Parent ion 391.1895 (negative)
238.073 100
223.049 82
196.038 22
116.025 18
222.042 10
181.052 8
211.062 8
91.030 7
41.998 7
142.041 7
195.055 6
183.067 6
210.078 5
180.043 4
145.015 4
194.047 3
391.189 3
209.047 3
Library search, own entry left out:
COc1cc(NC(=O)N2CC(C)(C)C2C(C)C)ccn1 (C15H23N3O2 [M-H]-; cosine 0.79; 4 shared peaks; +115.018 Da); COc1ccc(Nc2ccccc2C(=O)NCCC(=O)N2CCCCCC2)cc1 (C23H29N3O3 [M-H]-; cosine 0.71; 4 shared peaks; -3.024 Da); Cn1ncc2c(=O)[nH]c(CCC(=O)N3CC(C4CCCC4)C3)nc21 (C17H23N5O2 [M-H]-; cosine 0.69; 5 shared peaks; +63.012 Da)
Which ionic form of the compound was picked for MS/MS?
[M-H]-
Q: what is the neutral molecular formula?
C21H24N6O2
Peak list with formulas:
238.073 C12H8N5O-; 223.049 C11H5N5O-; 222.042 C11H4N5O-; 211.062 C11H7N4O-; 181.052 C10H5N4-
m/z 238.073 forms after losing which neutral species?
C9H15NO
Informative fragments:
41.998 = cyanate
Canonical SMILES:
COC1C2CC3CN(C(=O)Nc4c(-c5cnn(C)c5)nc5ccccn45)C1C3C2
Instrument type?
Orbitrap ID-X
Which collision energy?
NCE 60
